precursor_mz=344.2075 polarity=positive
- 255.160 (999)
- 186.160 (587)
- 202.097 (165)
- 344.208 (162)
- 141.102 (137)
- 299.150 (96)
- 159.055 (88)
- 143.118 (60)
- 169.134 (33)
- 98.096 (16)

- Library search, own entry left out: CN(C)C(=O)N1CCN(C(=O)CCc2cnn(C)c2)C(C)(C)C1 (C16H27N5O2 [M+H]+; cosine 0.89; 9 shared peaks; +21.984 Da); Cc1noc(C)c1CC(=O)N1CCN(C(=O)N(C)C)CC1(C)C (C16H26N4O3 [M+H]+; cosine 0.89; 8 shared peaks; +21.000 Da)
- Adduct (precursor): [M+H]+
- Neutral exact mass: 343.2008
- Formulas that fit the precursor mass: C18H25N5O2 (-1.8 ppm), C13H25F4N5O (+2.0 ppm), C17H29NO6 (+2.1 ppm); 15 CHNOPSFCl formulas within 5 ppm
- Neutral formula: C18H25N5O2
- What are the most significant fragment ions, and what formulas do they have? 255.160 C15H19N4+; 202.097 C11H12N3O+; 186.160 C9H20N3O+
- Predicted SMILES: CN(C)C(=O)N1CCN(C(=O)Cc2[nH]nc3ccccc23)C(C)(C)C1
- MS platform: Orbitrap ID-X
- Which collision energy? NCE 20
